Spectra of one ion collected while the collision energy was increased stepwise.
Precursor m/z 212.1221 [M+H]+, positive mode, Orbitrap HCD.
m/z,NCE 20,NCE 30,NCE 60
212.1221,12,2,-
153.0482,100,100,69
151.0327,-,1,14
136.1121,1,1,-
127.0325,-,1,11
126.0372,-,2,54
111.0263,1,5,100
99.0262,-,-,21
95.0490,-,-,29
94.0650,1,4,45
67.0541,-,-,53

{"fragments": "153.0482 C7H9N2S+, 151.0327 C7H7N2S+, 127.0325 C5H7N2S+, 126.0372 C6H8NS+, 67.0541 C5H7+", "formula": "C10H17N3S", "smiles": "CCCNC1CCc2nc(N)sc2C1"}
